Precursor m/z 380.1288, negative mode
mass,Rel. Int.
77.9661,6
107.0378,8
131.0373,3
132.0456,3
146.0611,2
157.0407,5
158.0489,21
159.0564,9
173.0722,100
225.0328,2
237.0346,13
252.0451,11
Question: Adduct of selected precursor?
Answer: [M-H]-
Question: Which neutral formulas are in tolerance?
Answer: C17H23N3O5S (+0.6 ppm), C12H26F2NO8P (-0.9 ppm), C10H23N9O3S2 (-1.2 ppm), C13H25ClN5O4P (+7.4 ppm), C11H21F2N9S2 (+8.2 ppm); 111 CHNOPSFCl formulas within 10 ppm
Question: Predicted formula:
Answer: C17H23N3O5S
Question: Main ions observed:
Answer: 252.0451 C10H10N3O3S-, 237.0346 C10H9N2O3S-, 173.0722 C10H9N2O-, 159.0564 C9H7N2O-, 77.9661 NO2S-
Question: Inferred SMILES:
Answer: CCC(C)CC(NS(=O)(=O)c1cnn(-c2ccccc2OC)c1)C(=O)O
Question: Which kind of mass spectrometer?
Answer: Bruker timsTOF Pro 2
Question: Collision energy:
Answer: 40 eV
Question: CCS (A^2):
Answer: 188.2
